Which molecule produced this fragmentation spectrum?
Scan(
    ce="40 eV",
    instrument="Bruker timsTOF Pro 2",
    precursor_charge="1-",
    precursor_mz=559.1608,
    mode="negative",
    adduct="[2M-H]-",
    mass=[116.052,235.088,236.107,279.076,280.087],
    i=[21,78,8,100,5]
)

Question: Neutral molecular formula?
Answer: C16H12N2O3
Question: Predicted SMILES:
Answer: O=C(O)c1cccc(NC(=O)c2ccc3[nH]ccc3c2)c1
Question: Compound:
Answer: 3-(1H-indole-5-amido)benzoic acid
